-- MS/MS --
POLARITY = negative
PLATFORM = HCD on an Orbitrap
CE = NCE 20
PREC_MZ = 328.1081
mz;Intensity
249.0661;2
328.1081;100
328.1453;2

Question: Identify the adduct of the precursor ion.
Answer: [M-H]-
Question: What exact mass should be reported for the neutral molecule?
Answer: 329.1164
Question: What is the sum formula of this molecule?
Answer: C20H15N3O2
Question: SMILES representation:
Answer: O=C(Nc1ccc(N2Cc3ccccc3C2=O)cc1)c1cccnc1
Question: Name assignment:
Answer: N-[4-(1-oxo-1,3-dihydro-2H-isoindol-2-yl)phenyl]nicotinamide
